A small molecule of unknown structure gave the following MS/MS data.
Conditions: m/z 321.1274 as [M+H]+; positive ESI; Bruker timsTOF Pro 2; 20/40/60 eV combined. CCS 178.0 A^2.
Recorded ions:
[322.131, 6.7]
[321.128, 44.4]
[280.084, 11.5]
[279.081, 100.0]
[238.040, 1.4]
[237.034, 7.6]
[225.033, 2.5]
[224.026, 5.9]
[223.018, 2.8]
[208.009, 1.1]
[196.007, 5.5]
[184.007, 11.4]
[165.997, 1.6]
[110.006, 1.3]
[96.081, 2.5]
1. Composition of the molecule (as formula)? C16H20N2O3S
2. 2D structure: Cc1c(C(=O)OC(C)C)sc2nc3n(c(=O)c12)CCCCC3
3. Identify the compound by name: propan-2-yl 4-methyl-2-oxo-6-thia-1,8-diazatricyclo[7.5.0.0,3,7]tetradeca-3(7),4,8-triene-5-carboxylate
